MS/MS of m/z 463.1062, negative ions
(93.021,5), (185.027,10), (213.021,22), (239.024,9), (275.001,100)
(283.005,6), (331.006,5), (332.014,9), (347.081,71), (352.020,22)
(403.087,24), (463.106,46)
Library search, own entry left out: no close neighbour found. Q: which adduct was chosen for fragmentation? [M-H]-. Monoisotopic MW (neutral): 464.1151. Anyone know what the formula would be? C18H18ClF5N6O. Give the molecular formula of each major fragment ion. 403.087 C18H14ClF2N6O-. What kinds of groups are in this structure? secondary amine; benzene ring; pyrimidine; trifluoromethyl; aryl fluoride; aryl chloride. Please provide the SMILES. CNCCCOc1cc(F)c(-c2c(Cl)nc3ncnn3c2NC(C)C(F)(F)F)c(F)c1. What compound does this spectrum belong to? Cevipabulin. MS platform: Orbitrap ID-X, MSn scans merged into one pseudo-MS2. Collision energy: NCE 20/30/40/60 merged.
